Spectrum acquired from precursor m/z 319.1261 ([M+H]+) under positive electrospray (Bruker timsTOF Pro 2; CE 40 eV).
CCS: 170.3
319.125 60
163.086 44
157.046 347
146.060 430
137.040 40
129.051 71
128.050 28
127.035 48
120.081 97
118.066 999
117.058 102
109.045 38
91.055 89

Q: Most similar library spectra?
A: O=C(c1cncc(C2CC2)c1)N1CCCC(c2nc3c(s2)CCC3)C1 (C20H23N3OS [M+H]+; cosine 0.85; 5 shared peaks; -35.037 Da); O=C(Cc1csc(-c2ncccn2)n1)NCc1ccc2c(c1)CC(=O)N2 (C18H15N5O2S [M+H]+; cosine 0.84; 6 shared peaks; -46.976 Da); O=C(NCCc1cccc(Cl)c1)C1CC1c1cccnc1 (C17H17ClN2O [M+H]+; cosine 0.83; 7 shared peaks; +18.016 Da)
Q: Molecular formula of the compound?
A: C17H16F2N2O2
Q: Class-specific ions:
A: 109.045 = fluorobenzyl; 91.055 = benzyl/tropylium
Q: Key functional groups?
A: amide; phenol; benzene ring; pyridine; aryl fluoride
Q: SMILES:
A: O=C(NCCc1c(F)cc(O)cc1F)C1CC1c1cccnc1
Q: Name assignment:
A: rac-(1R,2R)-N-[2-(2,6-difluoro-4-hydroxyphenyl)ethyl]-2-(pyridin-3-yl)cyclopropane-1-carboxamide
